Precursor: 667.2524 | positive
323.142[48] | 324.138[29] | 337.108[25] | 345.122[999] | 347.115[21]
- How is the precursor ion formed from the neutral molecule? [2M+Na]+
- Predicted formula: C19H18N2O3
- Fragment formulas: 345.122 C19H18N2NaO3+
- Rings/DBs: 12
- Which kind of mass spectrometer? Bruker timsTOF Pro 2
- CE: 20 eV
- Collision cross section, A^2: 265.2
